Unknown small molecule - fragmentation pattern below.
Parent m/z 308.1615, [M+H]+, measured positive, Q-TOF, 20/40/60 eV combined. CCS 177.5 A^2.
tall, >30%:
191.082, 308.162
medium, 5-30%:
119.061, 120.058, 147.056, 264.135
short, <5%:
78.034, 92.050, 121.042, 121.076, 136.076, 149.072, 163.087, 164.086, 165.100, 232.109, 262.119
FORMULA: C15H21N3O4
SMILES: COC(=O)CCCNC(=O)c1ccc(N2CCOCC2)nc1
